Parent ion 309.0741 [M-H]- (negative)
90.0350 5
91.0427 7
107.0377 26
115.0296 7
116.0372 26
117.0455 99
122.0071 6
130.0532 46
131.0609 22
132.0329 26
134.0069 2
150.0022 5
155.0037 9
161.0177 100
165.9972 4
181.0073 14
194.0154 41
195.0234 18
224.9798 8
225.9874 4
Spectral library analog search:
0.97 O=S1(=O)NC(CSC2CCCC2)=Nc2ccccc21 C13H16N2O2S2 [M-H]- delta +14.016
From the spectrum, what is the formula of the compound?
C14H18N2O2S2
Fragment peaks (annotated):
161.0177 C8H5N2S-; 130.0532 C8H6N2-; 117.0455 C7H5N2-
Name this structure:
3-[(cyclohexylsulfanyl)methyl]-2H-1lambda6,2,4-benzothiadiazine-1,1-dione
Give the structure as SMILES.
O=S1(=O)NC(CSC2CCCCC2)=Nc2ccccc21
Instrument:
Bruker timsTOF Pro 2
Energy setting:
60 eV
CCS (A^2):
169.6
